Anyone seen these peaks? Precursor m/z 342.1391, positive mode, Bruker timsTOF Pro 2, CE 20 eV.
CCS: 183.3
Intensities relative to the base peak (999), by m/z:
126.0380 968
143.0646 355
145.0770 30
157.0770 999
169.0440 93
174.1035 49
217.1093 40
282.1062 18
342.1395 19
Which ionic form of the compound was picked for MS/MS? [M+H]+
Monoisotopic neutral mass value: 341.1310
Which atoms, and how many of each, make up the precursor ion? C17H20N5OS+
What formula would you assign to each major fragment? 217.1093 C11H13N4O+; 174.1035 C10H12N3+; 169.0440 C7H9N2OS+; 157.0770 C10H9N2+; 145.0770 C9H9N2+; 143.0646 C6H11N2S+; 126.0380 C6H8NS+
Give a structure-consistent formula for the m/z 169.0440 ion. C7H9N2OS+
Which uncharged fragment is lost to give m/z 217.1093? C6H7NS
Empirical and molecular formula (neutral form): C17H19N5OS
How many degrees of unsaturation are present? 11
functional_groups: urea, benzene ring, pyrazole, thiazole
Annotated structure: Cc1nc(C(C)NC(=O)NCc2cnn(-c3ccccc3)c2)cs1
